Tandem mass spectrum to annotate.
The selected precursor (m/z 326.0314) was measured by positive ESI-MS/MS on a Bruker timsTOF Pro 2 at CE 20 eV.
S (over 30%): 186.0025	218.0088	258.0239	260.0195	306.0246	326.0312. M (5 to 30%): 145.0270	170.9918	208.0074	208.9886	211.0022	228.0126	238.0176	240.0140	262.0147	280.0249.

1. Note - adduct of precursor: [M+H]+
2. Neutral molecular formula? C11H10F3NO5S
3. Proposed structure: O=C(O)C1(O)CN(S(=O)(=O)c2ccccc2C(F)(F)F)C1
